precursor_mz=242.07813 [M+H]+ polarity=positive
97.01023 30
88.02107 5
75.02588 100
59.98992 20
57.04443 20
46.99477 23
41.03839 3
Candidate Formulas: C10H15N3S2 (+0.5 ppm), C12H10F3NO (-2.5 ppm), C9H11N3O5 (+4.1 ppm); 13 CHNOPSFCl formulas within 5 ppm
Formula: C10H15N3S2
Fragments: 97.01023 C5H5S+, 57.04443 C2H5N2+, 46.99477 CH3S+
Groups: tertiary amine; thioether; thiophene
Smiles: CCSC1=NCN(Cc2cccs2)CN1
Instrument: Orbitrap ID-X
Collision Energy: NCE 60
